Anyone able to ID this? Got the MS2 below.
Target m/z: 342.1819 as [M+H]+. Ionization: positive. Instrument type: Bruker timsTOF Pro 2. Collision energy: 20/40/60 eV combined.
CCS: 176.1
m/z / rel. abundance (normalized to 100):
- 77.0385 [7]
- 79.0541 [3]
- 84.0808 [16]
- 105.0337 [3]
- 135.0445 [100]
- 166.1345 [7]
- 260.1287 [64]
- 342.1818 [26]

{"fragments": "260.1287 C15H18NO3+, 166.1345 C9H16N3+, 135.0445 C8H7O2+, 105.0337 C7H5O+, 84.0808 C5H10N+, 77.0385 C6H5+", "formula": "C19H23N3O3", "groups": "amide, benzene ring, pyrrolidine, pyrazole", "smiles": "Cc1cnn(CC2CCCN2C(=O)CCc2ccc3c(c2)OCO3)c1"}
